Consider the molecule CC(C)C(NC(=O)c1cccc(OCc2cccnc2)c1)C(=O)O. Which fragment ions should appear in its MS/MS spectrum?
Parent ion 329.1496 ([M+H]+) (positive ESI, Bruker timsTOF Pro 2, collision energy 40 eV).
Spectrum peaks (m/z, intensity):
strong (>30%): 212.0712 156.0817 92.0506
medium (5-30%): 184.0766 167.0733 129.0706 166.0661
weak (<5%): 183.0688 154.0661 155.0736 130.0672 120.0215 169.0657
